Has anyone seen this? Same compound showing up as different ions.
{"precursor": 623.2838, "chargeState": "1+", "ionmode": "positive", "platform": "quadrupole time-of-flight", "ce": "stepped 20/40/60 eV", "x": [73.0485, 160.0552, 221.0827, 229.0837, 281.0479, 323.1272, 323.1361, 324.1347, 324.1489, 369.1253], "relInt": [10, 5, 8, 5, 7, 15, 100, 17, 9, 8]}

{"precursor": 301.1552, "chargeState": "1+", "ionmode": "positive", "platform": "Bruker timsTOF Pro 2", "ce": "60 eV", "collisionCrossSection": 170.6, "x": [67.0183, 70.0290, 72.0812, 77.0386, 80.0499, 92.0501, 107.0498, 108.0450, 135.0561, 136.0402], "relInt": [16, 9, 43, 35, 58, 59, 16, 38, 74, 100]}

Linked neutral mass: 300.1473 from 623.2838 as [2M+Na]+, 300.1479 from 301.1552 as [M+H]+
1. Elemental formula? C17H20N2O3
2. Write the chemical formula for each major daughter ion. from the [2M+Na]+ precursor, 323.1361 C17H20N2NaO3+
3. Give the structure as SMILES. Cc1cc(=O)c(C(=O)NC(C)C(C)Oc2ccccc2)c[nH]1
4. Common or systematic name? 6-methyl-4-oxo-N-(3-phenoxybutan-2-yl)-1,4-dihydropyridine-3-carboxamide
